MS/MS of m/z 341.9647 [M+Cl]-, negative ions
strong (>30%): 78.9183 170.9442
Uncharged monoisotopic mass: 306.9956. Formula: C12H10BrN3O2. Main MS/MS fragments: 170.9442 C6H4BrO-, 78.9183 Br-. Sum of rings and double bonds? 9. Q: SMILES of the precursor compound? CNc1oc(COc2ccc(Br)cc2)nc1C#N. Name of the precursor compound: 2-[(4-bromophenoxy)methyl]-5-(methylamino)-1,3-oxazole-4-carbonitrile. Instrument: Orbitrap ID-X. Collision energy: NCE 15/20/60 merged.
